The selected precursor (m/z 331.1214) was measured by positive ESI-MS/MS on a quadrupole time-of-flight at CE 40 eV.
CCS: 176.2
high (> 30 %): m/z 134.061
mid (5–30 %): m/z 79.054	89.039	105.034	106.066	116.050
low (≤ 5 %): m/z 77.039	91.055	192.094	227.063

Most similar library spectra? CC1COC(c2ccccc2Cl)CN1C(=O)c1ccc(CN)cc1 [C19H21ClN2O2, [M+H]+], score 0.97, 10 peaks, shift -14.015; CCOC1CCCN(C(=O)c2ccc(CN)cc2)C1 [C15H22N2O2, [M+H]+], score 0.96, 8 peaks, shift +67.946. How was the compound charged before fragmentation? [M+H]+. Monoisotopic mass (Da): 330.1135. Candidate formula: C18H19ClN2O2. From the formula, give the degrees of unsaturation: 10. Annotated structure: NCc1ccc(C(=O)N2CCOC(c3ccccc3Cl)C2)cc1.
